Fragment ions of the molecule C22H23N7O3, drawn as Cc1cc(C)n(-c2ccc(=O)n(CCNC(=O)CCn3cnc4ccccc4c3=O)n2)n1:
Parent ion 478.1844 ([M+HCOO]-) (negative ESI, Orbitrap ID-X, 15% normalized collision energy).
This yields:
44.9976 ... 999; 145.0398 ... 138; 189.0774 ... 319; 432.1783 ... 774 C22H22N7O3-
